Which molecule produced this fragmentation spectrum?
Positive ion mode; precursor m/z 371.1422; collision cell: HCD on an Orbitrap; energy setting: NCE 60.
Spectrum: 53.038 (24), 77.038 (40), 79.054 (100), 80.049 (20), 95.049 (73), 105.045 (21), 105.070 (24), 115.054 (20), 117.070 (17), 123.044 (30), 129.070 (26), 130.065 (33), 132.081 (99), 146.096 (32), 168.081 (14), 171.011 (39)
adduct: [M+H]+
neutral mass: 370.1351
precursor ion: C20H23N2O3S+
fragments: 171.011 C7H7O3S+; 146.096 C10H12N+; 132.081 C9H10N+; 130.065 C9H8N+; 129.070 C10H9+; 95.049 C6H7O+; 79.054 C6H7+; 77.038 C6H5+
diagnostic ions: 77.038 = phenyl
formula: C20H22N2O3S
rdbe: 11
groups: methoxy, tertiary amine, sulfonamide, benzene ring, alkyne
smiles: COc1ccccc1S(=O)(=O)NCC#CCN1CCc2ccccc2C1
